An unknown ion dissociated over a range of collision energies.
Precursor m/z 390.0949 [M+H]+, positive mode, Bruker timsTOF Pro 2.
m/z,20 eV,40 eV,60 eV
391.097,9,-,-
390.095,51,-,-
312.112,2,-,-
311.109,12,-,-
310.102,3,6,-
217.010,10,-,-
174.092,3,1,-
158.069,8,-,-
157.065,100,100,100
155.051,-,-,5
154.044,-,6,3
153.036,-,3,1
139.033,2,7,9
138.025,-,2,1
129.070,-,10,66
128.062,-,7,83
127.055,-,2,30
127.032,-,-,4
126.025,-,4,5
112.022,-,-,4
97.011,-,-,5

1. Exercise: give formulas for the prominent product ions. 311.109 C17H17N3OS+; 157.065 C11H9O+; 129.070 C10H9+; 128.062 C10H8+; 127.055 C10H7+
2. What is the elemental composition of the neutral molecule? C18H19N3O3S2
3. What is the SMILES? C(=O)(c1ccc2c(c1)CCC=C2)N1CCc2nc(NS(C)(=O)=O)sc2C1
